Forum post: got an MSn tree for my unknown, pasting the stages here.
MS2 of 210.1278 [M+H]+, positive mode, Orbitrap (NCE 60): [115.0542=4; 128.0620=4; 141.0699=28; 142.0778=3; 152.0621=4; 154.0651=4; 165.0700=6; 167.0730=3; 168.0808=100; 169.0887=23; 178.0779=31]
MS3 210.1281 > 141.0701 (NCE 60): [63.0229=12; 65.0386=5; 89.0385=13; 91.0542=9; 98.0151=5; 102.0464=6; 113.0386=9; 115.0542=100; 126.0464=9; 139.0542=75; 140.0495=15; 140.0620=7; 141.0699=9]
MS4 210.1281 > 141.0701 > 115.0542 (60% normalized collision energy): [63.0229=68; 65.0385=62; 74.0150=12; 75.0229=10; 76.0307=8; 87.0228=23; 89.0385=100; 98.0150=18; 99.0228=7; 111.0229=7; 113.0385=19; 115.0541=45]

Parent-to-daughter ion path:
C15H16N+ -(C4H7N)-> C11H9+ -(C2H2)-> C9H7+
formula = C15H15N
smiles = C1NCC2CC12c1ccc2ccccc2c1
name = Centanafadine
